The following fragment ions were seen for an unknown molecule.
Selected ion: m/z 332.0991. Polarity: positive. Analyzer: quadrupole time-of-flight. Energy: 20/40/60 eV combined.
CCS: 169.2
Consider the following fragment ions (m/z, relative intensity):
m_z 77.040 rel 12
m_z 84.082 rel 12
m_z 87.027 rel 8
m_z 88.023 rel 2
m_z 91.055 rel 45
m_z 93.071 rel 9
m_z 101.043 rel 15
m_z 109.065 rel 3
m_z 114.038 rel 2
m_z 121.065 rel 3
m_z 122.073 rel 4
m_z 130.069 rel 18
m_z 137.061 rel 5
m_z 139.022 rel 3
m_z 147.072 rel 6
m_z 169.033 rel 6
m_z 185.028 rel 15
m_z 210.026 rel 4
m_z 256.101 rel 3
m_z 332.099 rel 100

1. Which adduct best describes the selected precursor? [M+H]+
2. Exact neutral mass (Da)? 331.0912
3. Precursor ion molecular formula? C14H22NO4S2+
4. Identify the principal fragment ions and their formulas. 185.028 C8H9O3S+; 130.069 C6H12NS+; 91.055 C7H7+
5. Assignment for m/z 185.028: C8H9O3S+
6. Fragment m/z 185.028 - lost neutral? C6H13NOS
7. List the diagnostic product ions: 77.040 = phenyl
8. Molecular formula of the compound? C14H21NO4S2
9. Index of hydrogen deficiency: 5
10. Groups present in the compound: methoxy, sulfonamide, benzene ring
11. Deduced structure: COc1ccc(C)cc1S(=O)(=O)N1CCS(=O)CC(C)C1
